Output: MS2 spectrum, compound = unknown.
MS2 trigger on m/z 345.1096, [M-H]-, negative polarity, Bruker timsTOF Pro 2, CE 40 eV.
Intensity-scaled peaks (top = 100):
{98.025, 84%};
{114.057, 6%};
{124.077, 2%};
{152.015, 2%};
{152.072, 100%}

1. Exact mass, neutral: 346.1165
2. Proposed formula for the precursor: C17H17N2O6-
3. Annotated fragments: 152.072 C8H10NO2-, 114.057 C5H8NO2-, 98.025 C4H4NO2-
4. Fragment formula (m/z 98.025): C4H4NO2-
5. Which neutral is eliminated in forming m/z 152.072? C9H7NO4
6. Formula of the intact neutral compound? C17H18N2O6
7. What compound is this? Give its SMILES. O=C(O)C1CCN(C(=O)C2CC(=O)N(c3ccc4c(c3)OCO4)C2)C1
